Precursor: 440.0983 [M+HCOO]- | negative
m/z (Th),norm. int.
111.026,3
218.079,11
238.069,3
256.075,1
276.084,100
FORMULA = C19H19F2NO4S
SMILES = O=C(COc1ccc(F)cc1)N(Cc1ccccc1F)C1CCS(=O)(=O)C1
INSTRUMENT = Bruker timsTOF Pro 2
COLLISION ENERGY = 20 eV
CCS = 197.7
